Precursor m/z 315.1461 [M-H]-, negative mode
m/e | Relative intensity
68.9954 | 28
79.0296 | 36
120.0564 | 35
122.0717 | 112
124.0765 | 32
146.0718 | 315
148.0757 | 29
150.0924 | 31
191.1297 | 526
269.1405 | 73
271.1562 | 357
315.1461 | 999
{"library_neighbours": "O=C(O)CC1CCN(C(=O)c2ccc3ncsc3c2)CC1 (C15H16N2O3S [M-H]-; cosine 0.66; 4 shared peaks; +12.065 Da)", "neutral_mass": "316.1535", "formula": "C16H20N4O3", "groups": "carboxylic acid, amide, pyridine, piperidine, pyrazole", "smiles": "Cc1nn(C)c2ncc(C(=O)N3CCCC(CC(=O)O)C3)cc12", "name": "2-(1-{1,3-dimethyl-1H-pyrazolo[3,4-b]pyridine-5-carbonyl}piperidin-3-yl)acetic acid", "instrument": "Orbitrap ID-X", "collision_energy": "merged NCE 20/30/45/60"}
